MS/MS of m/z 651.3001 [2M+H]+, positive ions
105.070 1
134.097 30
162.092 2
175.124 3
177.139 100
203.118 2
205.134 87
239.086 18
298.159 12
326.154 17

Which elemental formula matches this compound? C15H23N3O3S
Determine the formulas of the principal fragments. 205.134 C12H17N2O+; 177.139 C11H17N2+; 175.124 C11H15N2+; 134.097 C9H12N+
Which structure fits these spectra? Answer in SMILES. CC(C)NS(=O)(=O)N1CCCNC(=O)C1Cc1ccccc1
MS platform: Bruker timsTOF Pro 2
CE: 40 eV
Collision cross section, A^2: 239.4
